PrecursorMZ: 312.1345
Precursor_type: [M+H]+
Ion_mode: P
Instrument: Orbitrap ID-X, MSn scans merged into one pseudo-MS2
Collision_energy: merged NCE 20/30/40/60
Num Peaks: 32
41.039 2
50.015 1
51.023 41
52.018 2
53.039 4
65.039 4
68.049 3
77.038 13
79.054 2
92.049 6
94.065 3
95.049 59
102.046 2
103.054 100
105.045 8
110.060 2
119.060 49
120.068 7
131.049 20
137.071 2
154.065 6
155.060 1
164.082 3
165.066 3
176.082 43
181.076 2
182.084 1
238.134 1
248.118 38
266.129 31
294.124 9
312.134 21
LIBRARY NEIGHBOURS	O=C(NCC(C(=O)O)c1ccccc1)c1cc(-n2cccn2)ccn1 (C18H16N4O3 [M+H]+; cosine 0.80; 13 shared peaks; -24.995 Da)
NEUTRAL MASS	311.1270
CANDIDATE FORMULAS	C17H17N3O3 (+0.7 ppm), C10H23ClN5O2P (-1.8 ppm), C11H18N7O2P (+4.1 ppm); 18 CHNOPSFCl formulas within 5 ppm
FORMULA	C17H17N3O3
NEUTRAL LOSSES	H2O (water) to 294.124; CH2O2 (formic acid (or H2O + CO)) to 266.129
SMILES	C1CC1c1nccc(C(=O)NCC(C(=O)O)c2ccccc2)n1
